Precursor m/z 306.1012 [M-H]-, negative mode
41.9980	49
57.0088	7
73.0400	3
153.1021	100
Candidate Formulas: C15H18ClN3O2 (-0.9 ppm), C13H14FN5O3 (+1.3 ppm), C10H19Cl2N7 (+1.9 ppm); 19 CHNOPSFCl formulas within 5 ppm
Formula: C15H18ClN3O2
Fragments: 57.0088 CHN2O-, 41.9980 CNO-
Class: Benzenoids > Benzene and substituted derivatives > N-phenylureas
Smiles: O=C(NNC(=O)C1C2CCCCC21)Nc1ccc(Cl)cc1
Instrument: Orbitrap ID-X
Collision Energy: NCE 60
